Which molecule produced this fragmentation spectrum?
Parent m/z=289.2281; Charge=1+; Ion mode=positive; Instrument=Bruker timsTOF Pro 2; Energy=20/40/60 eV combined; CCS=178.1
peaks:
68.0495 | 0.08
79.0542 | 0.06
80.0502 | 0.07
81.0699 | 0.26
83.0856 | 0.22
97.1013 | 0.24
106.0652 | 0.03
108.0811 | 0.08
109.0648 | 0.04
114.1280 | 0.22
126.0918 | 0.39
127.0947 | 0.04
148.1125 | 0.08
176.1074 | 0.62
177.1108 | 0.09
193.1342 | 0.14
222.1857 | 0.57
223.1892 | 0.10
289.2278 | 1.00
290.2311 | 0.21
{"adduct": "[M+H]+", "formula": "C18H28N2O", "smiles": "CC1CCCCC1NC(=O)C1CCC(n2cccc2)CC1"}
